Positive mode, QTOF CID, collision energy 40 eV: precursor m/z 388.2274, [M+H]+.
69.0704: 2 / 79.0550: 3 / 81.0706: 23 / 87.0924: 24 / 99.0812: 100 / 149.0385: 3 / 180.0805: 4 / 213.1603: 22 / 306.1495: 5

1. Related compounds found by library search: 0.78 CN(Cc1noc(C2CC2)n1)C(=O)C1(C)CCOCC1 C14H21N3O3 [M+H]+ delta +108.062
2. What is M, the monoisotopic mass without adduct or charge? 387.2192
3. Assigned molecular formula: C18H33N3O4S
4. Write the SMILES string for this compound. CC1CCOC(C(=O)N2CCN(S(=O)(=O)N(C)C3CCCCC3)CC2)C1
